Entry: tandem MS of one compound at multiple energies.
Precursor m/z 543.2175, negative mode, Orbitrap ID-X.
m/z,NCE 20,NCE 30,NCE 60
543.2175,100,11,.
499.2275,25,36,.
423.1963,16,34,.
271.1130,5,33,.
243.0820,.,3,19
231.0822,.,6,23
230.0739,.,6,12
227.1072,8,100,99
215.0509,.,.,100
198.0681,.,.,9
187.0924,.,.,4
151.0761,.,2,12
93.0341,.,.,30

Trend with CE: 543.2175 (C33H32FO6-) dominant early, 215.0509 (C13H8FO2-) dominant late.
Which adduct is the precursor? [M-H]-
Annotate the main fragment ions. 499.2275 C32H32FO4-; 243.0820 C18H11O-; 231.0822 C14H12FO2-; 230.0739 C17H10O-; 227.1072 C15H15O2-; 215.0509 C13H8FO2-; 151.0761 C9H11O2-; 93.0341 C6H5O-
What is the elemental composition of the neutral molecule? C33H33FO6
Inferred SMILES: CCCc1c(OCCCOc2cc(O)c(-c3ccc(F)cc3)cc2CC)cccc1Oc1ccccc1C(=O)O
Q: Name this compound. Etalocib
